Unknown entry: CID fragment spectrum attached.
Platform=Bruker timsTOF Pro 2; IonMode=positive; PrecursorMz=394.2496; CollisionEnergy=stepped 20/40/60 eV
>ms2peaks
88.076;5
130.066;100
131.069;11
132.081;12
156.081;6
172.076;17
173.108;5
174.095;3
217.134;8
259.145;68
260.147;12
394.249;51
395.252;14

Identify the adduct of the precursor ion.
[M+H]+
What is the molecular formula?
C24H31N3O2
Structure, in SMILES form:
CCN(CCNC(=O)CCC1CN(C(C)=O)c2ccccc21)c1cccc(C)c1
Identity:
3-(1-acetyl-2,3-dihydro-1H-indol-3-yl)-N-{2-[ethyl(3-methylphenyl)amino]ethyl}propanamide
